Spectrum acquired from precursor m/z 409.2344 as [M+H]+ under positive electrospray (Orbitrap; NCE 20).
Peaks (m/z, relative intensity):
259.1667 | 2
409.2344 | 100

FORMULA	C22H28N6O2
SMILES	CCCc1cc(N2CCN(C(=O)C(C)Oc3ccccc3)CC2)nc2nnc(C)n12
NAME	1-(4-{3-METHYL-5-PROPYL-[1,2,4]TRIAZOLO[4,3-A]PYRIMIDIN-7-YL}PIPERAZIN-1-YL)-2-PHENOXYPROPAN-1-ONE
